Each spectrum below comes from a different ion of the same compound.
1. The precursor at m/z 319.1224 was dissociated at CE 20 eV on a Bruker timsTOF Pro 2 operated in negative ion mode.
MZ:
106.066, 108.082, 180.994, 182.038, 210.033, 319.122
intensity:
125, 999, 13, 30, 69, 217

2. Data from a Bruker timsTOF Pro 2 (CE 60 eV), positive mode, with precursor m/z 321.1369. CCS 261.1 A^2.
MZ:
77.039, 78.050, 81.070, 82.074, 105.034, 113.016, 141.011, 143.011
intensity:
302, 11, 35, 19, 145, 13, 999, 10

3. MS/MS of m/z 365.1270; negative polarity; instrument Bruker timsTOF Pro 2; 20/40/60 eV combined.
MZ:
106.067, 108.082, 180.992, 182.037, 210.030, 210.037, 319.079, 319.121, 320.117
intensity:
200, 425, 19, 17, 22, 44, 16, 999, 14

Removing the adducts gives 320.1297 from 319.1224 as [M-H]-; 320.1296 from 321.1369 as [M+H]+; 320.1288 from 365.1270 as [M+HCOO]-.
1. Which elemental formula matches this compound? C17H21ClN2O2
2. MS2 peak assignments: from the [M+H]+ precursor, 141.011 C7H6ClO+; 105.034 C7H5O+; 81.070 C6H9+; 77.039 C6H5+
3. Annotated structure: CCOc1ccc(CNC(=O)C2(C#N)CCCCC2)cc1Cl
